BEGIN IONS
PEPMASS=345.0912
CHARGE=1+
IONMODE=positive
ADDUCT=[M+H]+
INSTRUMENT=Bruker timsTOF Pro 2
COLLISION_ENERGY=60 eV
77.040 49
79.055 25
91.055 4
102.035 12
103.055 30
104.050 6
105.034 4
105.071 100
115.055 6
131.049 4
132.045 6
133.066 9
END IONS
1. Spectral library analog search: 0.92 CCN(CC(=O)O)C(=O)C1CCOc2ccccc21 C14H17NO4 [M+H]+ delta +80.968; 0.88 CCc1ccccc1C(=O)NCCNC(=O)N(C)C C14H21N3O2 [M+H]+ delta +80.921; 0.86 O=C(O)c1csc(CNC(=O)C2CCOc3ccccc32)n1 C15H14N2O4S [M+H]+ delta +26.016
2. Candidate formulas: C15H21O5PS (-2.3 ppm), C17H16N2O4S (+2.5 ppm), C16H18ClFO5 (+3.6 ppm), C9H18ClF5N4S (-6.3 ppm); 103 CHNOPSFCl formulas within 10 ppm
3. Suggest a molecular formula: C17H16N2O4S
4. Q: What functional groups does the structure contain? sulfonamide, benzene ring
5. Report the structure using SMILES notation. O=S(=O)(Cc1noc2ccccc12)NC1COc2ccccc2C1
